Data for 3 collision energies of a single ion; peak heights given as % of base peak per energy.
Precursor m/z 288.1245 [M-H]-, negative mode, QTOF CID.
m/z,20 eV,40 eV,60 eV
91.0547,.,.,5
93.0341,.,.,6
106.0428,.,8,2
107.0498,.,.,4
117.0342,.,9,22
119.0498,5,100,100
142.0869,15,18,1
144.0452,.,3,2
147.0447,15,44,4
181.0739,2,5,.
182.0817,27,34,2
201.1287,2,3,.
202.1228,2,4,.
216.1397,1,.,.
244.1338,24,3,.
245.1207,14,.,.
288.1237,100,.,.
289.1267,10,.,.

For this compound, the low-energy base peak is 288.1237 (C16H18NO4-) and the high-energy base peak is 119.0498 (C8H7O-).
Fragments	244.1338 C15H18NO2-; 182.0817 C9H12NO3-; 147.0447 C9H7O2-; 142.0869 C7H12NO2-; 119.0498 C8H7O-; 117.0342 C8H5O-
Formula	C16H19NO4
Smiles	O=C(NC1(C(=O)O)CCCCC1)C1Cc2ccccc2O1
